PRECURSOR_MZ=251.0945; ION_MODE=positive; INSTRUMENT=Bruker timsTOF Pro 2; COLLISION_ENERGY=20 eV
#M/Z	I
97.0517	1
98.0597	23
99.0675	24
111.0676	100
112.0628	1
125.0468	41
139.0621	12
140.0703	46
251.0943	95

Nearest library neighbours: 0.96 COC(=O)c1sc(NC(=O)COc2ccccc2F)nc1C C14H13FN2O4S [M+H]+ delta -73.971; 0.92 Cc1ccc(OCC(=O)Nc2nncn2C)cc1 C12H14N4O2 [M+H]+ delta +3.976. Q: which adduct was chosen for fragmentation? [M+H]+. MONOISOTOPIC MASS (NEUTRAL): 250.0866. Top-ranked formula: C11H11FN4O2. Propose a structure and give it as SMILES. Cn1cnnc1NC(=O)COc1ccccc1F. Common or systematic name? 2-(2-fluorophenoxy)-N-(4-methyl-4H-1,2,4-triazol-3-yl)acetamide.
